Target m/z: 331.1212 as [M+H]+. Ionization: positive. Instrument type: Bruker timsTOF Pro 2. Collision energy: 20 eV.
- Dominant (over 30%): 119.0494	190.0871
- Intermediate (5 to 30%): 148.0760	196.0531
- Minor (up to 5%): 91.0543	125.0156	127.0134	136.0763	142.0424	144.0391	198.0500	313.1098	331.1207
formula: C18H19ClN2O2
groups: amide; benzene ring; aryl chloride
smiles: Cc1cccc(C(=O)NCCC(=O)NCc2ccccc2Cl)c1
